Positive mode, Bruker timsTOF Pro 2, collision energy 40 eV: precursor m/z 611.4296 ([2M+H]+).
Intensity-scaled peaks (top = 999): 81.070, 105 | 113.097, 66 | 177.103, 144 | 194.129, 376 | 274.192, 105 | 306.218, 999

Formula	C17H27N3O2
Groups	amide; methoxy; pyrazole
Smiles	COC1CCC(NC(=O)c2cc(C3CCCCC3)n[nH]2)CC1
